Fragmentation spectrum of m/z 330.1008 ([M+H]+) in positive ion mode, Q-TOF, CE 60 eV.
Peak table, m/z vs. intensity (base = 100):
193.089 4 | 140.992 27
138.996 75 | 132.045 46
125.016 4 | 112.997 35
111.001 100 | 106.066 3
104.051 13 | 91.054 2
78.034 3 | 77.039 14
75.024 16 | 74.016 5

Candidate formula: C17H16ClN3O2
Please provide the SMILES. O=C(Nc1ccccc1CN1CCNC1=O)c1ccccc1Cl
